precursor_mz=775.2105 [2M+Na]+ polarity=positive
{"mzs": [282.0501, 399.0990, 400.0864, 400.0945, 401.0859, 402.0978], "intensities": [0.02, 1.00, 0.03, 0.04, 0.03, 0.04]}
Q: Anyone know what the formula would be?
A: C18H20N2O5S
Q: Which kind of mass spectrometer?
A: Bruker timsTOF Pro 2
Q: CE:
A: 40 eV
Q: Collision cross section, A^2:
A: 263.8
